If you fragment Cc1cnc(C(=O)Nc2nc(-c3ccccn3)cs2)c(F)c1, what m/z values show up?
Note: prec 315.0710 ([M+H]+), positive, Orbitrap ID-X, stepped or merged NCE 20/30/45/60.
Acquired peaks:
315.0714	100
204.0227	85
128.0505	41
112.0556	28
156.0454	18
136.0215	13
110.0400	4
83.0290	4
160.0507	3
